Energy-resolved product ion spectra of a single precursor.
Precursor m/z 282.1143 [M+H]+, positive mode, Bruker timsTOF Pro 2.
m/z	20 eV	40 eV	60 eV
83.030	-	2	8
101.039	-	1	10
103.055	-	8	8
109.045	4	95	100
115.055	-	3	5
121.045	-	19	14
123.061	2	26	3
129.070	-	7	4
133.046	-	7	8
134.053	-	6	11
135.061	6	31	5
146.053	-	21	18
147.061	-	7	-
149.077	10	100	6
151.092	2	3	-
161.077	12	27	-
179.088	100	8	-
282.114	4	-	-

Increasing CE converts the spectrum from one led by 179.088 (C11H12FO+) to one led by 109.045 (C7H6F+).
Q: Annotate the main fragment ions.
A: 179.088 C11H12FO+; 161.077 C11H10F+; 149.077 C10H10F+; 146.053 C10H7F+; 135.061 C9H8F+; 134.053 C9H7F+; 123.061 C8H8F+; 121.045 C8H6F+
Q: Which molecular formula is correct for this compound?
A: C14H16FNO4
Q: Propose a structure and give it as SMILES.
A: O=C(O)CNC(=O)C1(c2cccc(F)c2)CCOCC1
